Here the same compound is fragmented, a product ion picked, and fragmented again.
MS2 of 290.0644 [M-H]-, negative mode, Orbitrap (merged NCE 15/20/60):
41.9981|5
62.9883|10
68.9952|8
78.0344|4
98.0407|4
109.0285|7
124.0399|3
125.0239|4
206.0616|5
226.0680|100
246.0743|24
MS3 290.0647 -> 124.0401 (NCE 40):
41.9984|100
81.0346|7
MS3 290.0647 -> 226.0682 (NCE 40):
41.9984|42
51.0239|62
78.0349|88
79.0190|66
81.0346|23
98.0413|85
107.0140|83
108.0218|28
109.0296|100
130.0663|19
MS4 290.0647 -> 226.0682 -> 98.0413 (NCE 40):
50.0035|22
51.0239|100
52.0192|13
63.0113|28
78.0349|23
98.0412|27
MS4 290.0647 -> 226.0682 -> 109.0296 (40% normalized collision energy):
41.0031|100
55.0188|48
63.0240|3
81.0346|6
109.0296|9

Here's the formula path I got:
C12H11F3NO4- -(C6H5F3O2)-> C6H6NO2-
C12H11F3NO4- -(CHFO2)-> C11H10F2NO2- -(C5H5F2N)-> C6H5O2-
1. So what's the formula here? C12H12F3NO4
2. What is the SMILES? Cc1ccc(C(=O)N2CCC(C(=O)O)(C(F)(F)F)C2)o1
